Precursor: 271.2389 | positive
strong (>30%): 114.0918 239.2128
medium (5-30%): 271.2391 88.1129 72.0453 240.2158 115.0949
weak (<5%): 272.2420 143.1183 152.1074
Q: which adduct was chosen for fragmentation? [M+H]+
Candidate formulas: C15H30N2O2 (+3.3 ppm)
Based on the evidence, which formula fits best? C15H30N2O2
Fragment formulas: 239.2128 C14H27N2O+; 143.1183 C7H15N2O+; 114.0918 C6H12NO+; 88.1129 C5H14N+; 72.0453 C3H6NO+
2D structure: CCN(C(=O)NCCC1CCC(OC)CC1)C(C)C
Instrument: Bruker timsTOF Pro 2
Collision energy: 20 eV
CCS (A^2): 161.4
